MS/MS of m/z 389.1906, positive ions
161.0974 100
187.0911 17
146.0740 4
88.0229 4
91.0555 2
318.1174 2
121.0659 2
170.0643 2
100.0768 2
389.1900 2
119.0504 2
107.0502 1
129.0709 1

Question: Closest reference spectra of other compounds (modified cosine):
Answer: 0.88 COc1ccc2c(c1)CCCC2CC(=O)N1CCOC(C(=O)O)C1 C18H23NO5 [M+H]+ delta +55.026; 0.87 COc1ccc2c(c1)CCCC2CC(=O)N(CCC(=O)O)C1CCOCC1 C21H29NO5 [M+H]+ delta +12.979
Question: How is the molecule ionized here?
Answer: [M+H]+
Question: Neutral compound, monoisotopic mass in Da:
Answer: 388.1821
Question: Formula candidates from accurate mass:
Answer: C21H28N2O3S (+3.2 ppm), C22H21FN6 (+5.5 ppm), C12H28N4O10 (+7.2 ppm), C15H33O9P (-7.5 ppm); 92 CHNOPSFCl formulas within 10 ppm
Question: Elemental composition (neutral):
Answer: C21H28N2O3S
Question: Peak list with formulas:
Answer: 187.0911 C8H15N2OS+; 161.0974 C11H13O+; 146.0740 C10H10O+
Question: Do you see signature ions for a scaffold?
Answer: 91.0555 = benzyl/tropylium
Question: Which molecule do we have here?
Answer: N-(cyclopropylmethyl)-3-[2-(6-methoxy-1,2,3,4-tetrahydronaphthalen-1-yl)acetyl]-1,3-thiazolidine-4-carboxamide
Question: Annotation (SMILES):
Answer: COc1ccc2c(c1)CCCC2CC(=O)N1CSCC1C(=O)NCC1CC1
Question: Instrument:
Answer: Bruker timsTOF Pro 2
Question: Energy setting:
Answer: 20/40/60 eV combined
